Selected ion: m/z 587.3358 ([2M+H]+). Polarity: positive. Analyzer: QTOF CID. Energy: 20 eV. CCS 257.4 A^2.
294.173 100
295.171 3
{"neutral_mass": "293.1652", "formula": "C14H20FN5O", "fragments": "294.173 C14H21FN5O+"}
